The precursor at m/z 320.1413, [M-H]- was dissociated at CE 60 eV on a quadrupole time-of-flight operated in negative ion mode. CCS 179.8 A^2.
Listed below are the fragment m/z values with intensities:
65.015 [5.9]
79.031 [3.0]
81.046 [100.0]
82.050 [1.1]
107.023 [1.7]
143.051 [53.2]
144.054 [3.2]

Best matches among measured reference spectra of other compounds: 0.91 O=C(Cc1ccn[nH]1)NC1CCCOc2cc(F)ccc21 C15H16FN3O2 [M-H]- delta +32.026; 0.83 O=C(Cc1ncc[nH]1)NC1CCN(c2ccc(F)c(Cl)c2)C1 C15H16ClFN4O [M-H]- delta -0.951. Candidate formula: C19H19N3O2. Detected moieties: amide, benzene ring, pyrazole. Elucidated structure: O=C(Cc1ccn[nH]1)NC1CCCOc2c1ccc1ccccc21.
